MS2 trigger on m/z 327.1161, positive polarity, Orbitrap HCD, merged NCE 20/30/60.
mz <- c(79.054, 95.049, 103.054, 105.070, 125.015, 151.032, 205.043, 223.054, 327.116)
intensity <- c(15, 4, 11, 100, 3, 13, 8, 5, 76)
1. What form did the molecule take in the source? [M+H]+
2. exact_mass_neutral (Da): 326.1100
3. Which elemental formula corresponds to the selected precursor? C15H20FN2O3S+
4. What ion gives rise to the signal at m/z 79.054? C6H7+
5. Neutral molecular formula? C15H19FN2O3S
6. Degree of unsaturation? 7
7. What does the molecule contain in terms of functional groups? alcohol, sulfonamide, benzene ring, aryl fluoride
8. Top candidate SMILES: c1cc(S(=O)(=O)NCCC(O)c2cccn2C)cc(C)c1F
